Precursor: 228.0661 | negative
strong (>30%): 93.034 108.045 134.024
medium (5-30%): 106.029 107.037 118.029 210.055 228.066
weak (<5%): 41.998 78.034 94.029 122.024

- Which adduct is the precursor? [M-H]-
- What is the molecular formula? C13H11NO3
- Main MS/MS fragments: 210.055 C13H8NO2-; 134.024 C7H4NO2-; 108.045 C6H6NO-; 107.037 C6H5NO-; 93.034 C6H5O-
- NEUTRAL_LOSSES: H2O (water) to 210.055
- Tentative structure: Oc1ccccc1C(=O)Nc1ccc(O)cc1
- Compound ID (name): osalmid
- Which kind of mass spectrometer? Orbitrap ID-X
- CE: NCE 45%
